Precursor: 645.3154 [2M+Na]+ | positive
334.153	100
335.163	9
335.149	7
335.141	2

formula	C18H21N3O2
instrument	Bruker timsTOF Pro 2
collision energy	20 eV
ccs	270.2
